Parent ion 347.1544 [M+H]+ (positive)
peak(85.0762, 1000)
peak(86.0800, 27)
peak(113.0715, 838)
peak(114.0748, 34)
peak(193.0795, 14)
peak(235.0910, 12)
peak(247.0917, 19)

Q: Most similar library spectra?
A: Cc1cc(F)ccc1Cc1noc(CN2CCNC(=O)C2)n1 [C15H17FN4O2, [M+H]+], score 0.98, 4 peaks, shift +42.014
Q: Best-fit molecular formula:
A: C17H22N4O2S
Q: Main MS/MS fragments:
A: 113.0715 C5H9N2O+, 85.0762 C4H9N2+
Q: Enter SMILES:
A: N#Cc1c(NC(=O)CCN2CCNC(=O)C2)sc2c1CCCCC2
Q: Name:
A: N-{3-cyano-4H,5H,6H,7H,8H-cyclohepta[b]thiophen-2-yl}-3-(3-oxopiperazin-1-yl)propanamide
Q: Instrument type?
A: Bruker timsTOF Pro 2
Q: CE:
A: 40 eV
Q: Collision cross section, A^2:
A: 186.5
